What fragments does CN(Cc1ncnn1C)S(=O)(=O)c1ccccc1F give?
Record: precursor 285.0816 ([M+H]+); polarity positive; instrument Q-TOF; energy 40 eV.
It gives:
ProductMz = 202.0344; 158.9915; 123.0357; 111.0245; 96.0559; 95.0297; 84.0563; 75.0232
Abundance = 5; 82; 13; 11; 100; 63; 4; 6
Collision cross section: 155.2
